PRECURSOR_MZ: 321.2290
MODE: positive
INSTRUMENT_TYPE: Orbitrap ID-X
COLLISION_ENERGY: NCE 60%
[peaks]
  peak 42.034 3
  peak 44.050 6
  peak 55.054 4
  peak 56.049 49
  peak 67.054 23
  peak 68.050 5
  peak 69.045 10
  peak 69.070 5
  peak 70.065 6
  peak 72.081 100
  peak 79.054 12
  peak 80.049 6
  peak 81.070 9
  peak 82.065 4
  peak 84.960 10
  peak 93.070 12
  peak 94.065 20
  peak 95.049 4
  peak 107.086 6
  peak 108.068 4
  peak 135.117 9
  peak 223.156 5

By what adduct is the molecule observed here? [M+H]+
Loss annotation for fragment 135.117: C7H14N4O2
What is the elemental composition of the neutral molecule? C17H28N4O2
What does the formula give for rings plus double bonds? 6
Structural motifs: amide; alcohol
Proposed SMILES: CC(O)c1cn(C2CN(C(=O)CCCC3CCCCC3)C2)nn1
